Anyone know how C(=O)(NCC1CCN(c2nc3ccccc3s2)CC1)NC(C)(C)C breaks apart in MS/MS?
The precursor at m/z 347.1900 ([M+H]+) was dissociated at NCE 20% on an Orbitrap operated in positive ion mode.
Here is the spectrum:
[248.1216, 16] <C13H18N3S+> | [274.1010, 32] <C14H16N3OS+> | [291.1274, 14] <C14H19N4OS+> | [347.1896, 100] <C18H27N4OS+>
